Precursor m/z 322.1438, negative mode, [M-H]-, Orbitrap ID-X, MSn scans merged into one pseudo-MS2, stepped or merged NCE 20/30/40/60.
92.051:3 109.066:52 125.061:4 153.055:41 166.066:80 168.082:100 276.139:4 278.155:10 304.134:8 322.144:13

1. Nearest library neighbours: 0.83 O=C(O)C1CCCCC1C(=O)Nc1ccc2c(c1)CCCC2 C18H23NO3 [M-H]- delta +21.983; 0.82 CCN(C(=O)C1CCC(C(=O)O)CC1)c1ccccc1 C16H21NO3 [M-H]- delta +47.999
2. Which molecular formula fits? C20H21NO3
3. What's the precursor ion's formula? C20H20NO3-
4. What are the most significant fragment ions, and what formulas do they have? 278.155 C19H20NO-, 168.082 C12H10N-, 166.066 C12H8N-, 153.055 C8H9O3-, 109.066 C7H9O-
5. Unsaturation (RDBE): 11
6. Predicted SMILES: O=C(O)C1CCCCC1C(=O)Nc1ccccc1-c1ccccc1
